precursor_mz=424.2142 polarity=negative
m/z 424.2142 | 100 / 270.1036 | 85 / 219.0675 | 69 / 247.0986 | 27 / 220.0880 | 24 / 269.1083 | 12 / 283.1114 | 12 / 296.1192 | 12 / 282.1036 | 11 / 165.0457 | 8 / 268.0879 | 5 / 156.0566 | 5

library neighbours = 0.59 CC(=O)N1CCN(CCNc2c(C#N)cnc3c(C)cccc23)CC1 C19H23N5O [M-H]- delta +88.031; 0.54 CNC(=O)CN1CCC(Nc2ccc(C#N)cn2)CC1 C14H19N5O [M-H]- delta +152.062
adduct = [M-H]-
neutral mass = 425.2216
formula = C26H27N5O
name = 2-benzyl-3-methyl-1-{[2-(morpholin-4-yl)ethyl]amino}pyrido[1,2-a]benzimidazole-4-carbonitrile
smiles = Cc1c(Cc2ccccc2)c(NCCN2CCOCC2)n2c(nc3ccccc32)c1C#N
instrument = Orbitrap ID-X, MSn scans merged into one pseudo-MS2
collision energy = merged NCE 20/40/60
